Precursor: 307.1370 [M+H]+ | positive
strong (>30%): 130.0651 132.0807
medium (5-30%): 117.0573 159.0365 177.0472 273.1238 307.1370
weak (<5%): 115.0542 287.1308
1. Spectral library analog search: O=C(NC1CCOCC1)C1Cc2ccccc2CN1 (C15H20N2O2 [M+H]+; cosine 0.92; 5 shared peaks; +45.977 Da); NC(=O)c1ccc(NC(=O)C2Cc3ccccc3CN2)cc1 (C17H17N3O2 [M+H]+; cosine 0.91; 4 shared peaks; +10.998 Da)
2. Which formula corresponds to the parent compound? C15H16F2N4O
3. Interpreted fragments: 159.0365 C6H5F2N2O+, 132.0807 C9H10N+, 130.0651 C9H8N+
4. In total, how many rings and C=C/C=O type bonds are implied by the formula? 9
5. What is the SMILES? c1ccc(C(NC(=O)c2cc(C(F)F)n(C)n2)C2CC2)cn1
6. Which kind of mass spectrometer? Orbitrap ID-X
7. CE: 30% (normalized)
